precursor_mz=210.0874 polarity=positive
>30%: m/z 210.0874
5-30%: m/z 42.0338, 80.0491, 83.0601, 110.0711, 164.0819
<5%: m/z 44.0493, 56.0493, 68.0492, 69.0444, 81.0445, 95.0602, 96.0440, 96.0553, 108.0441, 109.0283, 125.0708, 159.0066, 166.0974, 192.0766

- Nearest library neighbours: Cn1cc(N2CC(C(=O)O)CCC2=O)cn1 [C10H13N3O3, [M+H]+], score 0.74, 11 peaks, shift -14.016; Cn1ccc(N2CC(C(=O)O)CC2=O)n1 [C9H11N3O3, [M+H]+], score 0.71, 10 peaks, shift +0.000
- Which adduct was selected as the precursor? [M+H]+
- what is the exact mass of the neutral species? 209.0800
- Formulas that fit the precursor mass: C9H11N3O3 (+0.4 ppm), C7H13F2N3S (+1.4 ppm)
- Formula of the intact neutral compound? C9H11N3O3
- Compound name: 1-(1-methyl-1H-pyrazol-4-yl)-5-oxopyrrolidine-3-carboxylic acid
- Resolved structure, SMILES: Cn1cc(N2CC(C(=O)O)CC2=O)cn1
- MS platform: Orbitrap ID-X, MSn scans merged into one pseudo-MS2
- Energy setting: merged NCE 15/20/30/40/60
